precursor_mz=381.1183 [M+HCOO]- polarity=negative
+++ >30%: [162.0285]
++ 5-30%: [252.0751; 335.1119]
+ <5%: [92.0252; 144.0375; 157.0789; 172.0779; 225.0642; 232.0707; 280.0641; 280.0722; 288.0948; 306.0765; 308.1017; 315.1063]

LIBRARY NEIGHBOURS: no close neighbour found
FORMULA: C16H15F3N4O
NEUTRAL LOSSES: CH2O2 (formic acid from the adduct) to 335.1119
GROUPS: amide, benzene ring, pyrimidine, trifluoromethyl
SMILES: O=C(NC1CC1)c1cccc(CNc2nccc(C(F)(F)F)n2)c1
INSTRUMENT: Bruker timsTOF Pro 2
COLLISION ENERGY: 40 eV
CCS: 186.9
